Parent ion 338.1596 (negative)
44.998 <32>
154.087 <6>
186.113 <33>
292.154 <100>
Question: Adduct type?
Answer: [M+HCOO]-
Question: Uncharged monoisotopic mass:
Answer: 293.1627
Question: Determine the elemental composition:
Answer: C16H23NO4
Question: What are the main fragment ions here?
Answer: 292.154 C16H22NO4-; 186.113 C9H16NO3-; 44.998 CHO2-
Question: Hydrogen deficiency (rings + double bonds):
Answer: 6
Question: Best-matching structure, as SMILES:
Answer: CCCCCC(=O)NC(Cc1ccc(O)cc1)C(=O)OC
Question: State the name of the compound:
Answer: Defensamide
Question: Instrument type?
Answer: Orbitrap ID-X
Question: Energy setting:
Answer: NCE 15
